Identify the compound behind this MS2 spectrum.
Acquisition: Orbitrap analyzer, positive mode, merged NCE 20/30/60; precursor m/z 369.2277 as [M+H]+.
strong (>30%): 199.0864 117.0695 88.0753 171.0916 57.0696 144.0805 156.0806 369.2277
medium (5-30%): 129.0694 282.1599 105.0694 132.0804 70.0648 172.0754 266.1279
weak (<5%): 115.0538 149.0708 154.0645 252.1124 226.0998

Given [M+H]+, one obtains M = 369.2277 - 1.0073 = 368.2204 Da.
The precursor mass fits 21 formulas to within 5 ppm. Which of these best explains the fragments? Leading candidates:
C16H29ClN8 +0.1 ppm, 66%
C14H25FN10O +2.0 ppm, 82%
C21H28N4O2 -2.2 ppm, 100%
C12H30FN8O2P -2.5 ppm, 73%
Most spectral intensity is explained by C21H28N4O2; it sits at -2.2 ppm with RDBE 10.
Candidate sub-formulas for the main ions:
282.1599 C17H20N3O+, loss of morpholine (C4H9NO)
171.0916 C11H11N2+, loss of C10H18N2O2
156.0806 C11H10N+, loss of C10H19N3O2
144.0805 C10H10N+, loss of C11H19N3O2
129.0694 C10H9+, loss of C11H20N4O2
117.0695 C9H9+, loss of C12H20N4O2
105.0694 C8H9+, loss of C13H20N4O2
88.0753 C4H10NO+, loss of C17H19N3O
57.0696 C4H9+, loss of C17H20N4O2; butyl cation
This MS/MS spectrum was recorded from Cc1ccc(C(CNc2oc(C(C)(C)C)nc2C#N)N2CCOCC2)cc1, which has the formula C21H28N4O2.
